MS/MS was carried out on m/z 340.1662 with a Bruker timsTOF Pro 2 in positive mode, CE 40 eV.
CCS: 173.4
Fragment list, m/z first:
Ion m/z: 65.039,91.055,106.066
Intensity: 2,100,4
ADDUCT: [M+H]+
FORMULA: C19H21N3O3
SMILES: O=C(NCCc1cccnc1)C1COCC(=O)N1Cc1ccccc1
